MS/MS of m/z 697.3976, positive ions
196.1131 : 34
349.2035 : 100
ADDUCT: [2M+H]+
FORMULA: C21H24N4O
SMILES: Cn1cnc(C(=O)N(CC)C(c2cccnc2)c2cc(C)cc(C)c2)c1
INSTRUMENT: Bruker timsTOF Pro 2
COLLISION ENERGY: 20 eV
CCS: 278.5
